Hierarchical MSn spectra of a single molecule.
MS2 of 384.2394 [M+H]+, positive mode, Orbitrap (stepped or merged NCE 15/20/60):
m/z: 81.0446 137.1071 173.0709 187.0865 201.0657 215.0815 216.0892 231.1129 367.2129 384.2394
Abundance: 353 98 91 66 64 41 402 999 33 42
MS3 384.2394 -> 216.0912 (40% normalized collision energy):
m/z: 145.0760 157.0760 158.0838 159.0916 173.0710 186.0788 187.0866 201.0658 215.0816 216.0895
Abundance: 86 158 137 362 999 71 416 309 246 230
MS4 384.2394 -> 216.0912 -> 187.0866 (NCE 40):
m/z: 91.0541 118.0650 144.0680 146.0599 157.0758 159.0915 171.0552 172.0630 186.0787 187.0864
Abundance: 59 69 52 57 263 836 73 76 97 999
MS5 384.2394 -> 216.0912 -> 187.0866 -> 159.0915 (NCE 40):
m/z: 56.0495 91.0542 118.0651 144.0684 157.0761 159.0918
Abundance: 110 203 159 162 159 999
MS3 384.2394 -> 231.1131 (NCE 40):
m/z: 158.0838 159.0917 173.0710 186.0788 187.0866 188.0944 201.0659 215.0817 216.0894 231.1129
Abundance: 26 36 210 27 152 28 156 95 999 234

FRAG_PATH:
C21H30N5O2+ -(C8H15N3)-> C13H15N2O2+
Give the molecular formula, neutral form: C21H29N5O2
Structure, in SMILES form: COc1cc(OC)cc(C(NCc2cnn(C(C)(C)C)c2)c2nccn2C)c1
